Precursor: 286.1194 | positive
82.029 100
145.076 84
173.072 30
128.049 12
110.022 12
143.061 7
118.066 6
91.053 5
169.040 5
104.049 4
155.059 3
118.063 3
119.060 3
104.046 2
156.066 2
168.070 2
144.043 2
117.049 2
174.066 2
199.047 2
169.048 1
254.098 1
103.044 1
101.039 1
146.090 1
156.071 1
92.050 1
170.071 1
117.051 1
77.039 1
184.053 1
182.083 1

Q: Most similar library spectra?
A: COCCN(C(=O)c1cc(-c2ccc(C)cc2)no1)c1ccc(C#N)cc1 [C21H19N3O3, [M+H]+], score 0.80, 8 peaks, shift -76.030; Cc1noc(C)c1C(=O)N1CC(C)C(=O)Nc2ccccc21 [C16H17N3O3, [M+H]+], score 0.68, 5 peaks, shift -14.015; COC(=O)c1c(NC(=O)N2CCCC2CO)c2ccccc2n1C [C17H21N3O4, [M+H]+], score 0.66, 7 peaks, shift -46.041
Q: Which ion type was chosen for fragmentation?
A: [M+H]+
Q: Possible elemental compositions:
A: C9H21Cl2N5O (-0.7 ppm), C15H15N3O3 (+2.7 ppm), C15H15F4N (-6.8 ppm); 29 CHNOPSFCl formulas within 10 ppm
Q: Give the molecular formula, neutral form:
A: C15H15N3O3
Q: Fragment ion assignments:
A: 173.072 C10H9N2O+; 169.040 C10H5N2O+; 145.076 C9H9N2+; 143.061 C9H7N2+; 128.049 C9H6N+; 118.066 C8H8N+; 110.022 C5H4NO2+; 82.029 C4H4NO+
Q: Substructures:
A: amide; methoxy; nitrile; benzene ring
Q: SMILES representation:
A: COCCN(C(=O)c1cc(C)no1)c1ccc(C#N)cc1
Q: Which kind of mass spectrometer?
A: Bruker timsTOF Pro 2
Q: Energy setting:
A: 40 eV
Q: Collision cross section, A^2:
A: 166.8
